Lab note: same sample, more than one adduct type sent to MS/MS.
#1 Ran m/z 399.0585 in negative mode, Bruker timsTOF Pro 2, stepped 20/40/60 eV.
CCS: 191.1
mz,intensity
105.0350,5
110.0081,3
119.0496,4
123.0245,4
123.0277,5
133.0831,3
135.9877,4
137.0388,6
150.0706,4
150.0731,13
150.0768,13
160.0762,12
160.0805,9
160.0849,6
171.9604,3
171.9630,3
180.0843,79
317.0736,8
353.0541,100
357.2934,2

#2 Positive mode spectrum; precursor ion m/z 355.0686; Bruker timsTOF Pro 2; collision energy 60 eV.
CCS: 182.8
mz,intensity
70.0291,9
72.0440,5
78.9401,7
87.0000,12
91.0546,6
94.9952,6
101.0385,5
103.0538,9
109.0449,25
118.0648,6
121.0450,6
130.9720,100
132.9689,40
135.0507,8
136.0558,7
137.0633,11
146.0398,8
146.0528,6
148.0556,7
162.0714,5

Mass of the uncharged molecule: 354.0603 from 399.0585 as [M+HCOO]-, 354.0613 from 355.0686 as [M+H]+.
Formula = C16H16ClFN2O2S
Fragments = from the [M+H]+ precursor, 146.0398 C9H5FN+; 130.9720 C5H4ClS+; 109.0449 C7H6F+; 103.0538 C8H7+; 70.0291 C3H4NO+
Smiles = O=C(NCc1ccc(Cl)s1)N1CCOC(c2ccc(F)cc2)C1
